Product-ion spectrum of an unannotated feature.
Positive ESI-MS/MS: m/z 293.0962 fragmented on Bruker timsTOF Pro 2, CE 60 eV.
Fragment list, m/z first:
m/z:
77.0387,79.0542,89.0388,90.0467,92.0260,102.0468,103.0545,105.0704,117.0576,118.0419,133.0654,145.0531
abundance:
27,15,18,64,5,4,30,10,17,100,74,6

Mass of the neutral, [M+H]+ basis: 293.0962 - 1.0073 = 292.0889 Da
Mass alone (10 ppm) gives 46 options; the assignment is C14H16N2O3S, error +2.6 ppm, RDBE 8.
Diagnostic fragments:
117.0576 C8H7N+, loss of C6H10NO3S
90.0467 C7H6+, loss of C7H11N2O3S
89.0388 C7H5+, loss of C7H12N2O3S
79.0542 C6H7+, loss of C8H10N2O3S
77.0387 C6H5+, loss of C8H12N2O3S; phenyl
Fragmentation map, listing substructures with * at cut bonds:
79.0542 *c1ccc(*)cc1
77.0387 *c1ccc(*)cc1
Our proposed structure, S(Cc1coc(-c2ccc(OC)cc2)n1)C(C)C(N)=O, matches the formula C14H16N2O3S.
FYI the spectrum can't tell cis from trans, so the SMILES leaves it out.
